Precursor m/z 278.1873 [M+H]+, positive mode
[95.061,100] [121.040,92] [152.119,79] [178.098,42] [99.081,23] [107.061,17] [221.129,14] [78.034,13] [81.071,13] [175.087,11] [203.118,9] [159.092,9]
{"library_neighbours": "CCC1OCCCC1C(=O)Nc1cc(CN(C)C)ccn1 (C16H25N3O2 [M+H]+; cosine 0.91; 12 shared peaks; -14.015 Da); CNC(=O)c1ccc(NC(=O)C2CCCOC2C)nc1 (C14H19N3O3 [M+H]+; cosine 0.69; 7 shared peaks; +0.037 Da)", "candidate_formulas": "C15H23N3O2 (+3.6 ppm), C12H27N3O2S (-8.6 ppm), C8H20FN9O (+9.2 ppm); 9 CHNOPSFCl formulas within 10 ppm", "formula": "C15H23N3O2", "fragments": "221.129 C12H17N2O2+; 178.098 C9H12N3O+; 152.119 C8H14N3+; 121.040 C6H5N2O+; 107.061 C6H7N2+; 99.081 C6H11O+; 95.061 C5H7N2+; 78.034 C5H4N+", "smiles": "CC1OCCCC1C(=O)Nc1cc(CN(C)C)ccn1", "instrument": "Bruker timsTOF Pro 2", "collision_energy": "40 eV"}
